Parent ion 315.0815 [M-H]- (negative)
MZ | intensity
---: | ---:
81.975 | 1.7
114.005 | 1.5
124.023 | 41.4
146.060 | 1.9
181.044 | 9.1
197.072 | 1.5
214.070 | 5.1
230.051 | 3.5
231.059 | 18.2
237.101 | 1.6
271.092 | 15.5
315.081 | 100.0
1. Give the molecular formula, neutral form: C16H16N2O3S
2. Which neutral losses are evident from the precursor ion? CO2 (carbon dioxide) to 271.092
3. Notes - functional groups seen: carboxylic acid, amide, benzene ring, thiazole
4. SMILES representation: CN(Cc1ccc(C(=O)O)cc1)C(=O)c1csc(C2CC2)n1
5. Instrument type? Bruker timsTOF Pro 2
6. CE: 20/40/60 eV combined
7. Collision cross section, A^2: 187.3
